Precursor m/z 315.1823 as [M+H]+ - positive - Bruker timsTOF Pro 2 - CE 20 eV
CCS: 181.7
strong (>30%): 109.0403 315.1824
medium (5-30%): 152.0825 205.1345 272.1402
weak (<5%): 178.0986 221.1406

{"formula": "C17H22N4O2", "smiles": "C(CN1CCN(C(=O)c2cnn(C)c2)CC1)Oc1ccccc1"}
